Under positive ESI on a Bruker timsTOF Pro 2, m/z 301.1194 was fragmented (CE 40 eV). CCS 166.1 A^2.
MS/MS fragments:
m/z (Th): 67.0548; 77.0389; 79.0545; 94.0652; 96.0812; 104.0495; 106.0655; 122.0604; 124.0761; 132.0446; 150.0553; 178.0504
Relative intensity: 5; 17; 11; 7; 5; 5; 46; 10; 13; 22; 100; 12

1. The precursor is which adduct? [M+H]+
2. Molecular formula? C16H16N2O4
3. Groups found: carboxylic acid; amide; benzene ring
4. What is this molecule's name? 2-[N-phenyl-1-(4,5,6,7-tetrahydro-1,2-benzoxazol-3-yl)formamido]acetic acid
5. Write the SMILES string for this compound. O=C(O)CN(C(=O)c1noc2c1CCCC2)c1ccccc1
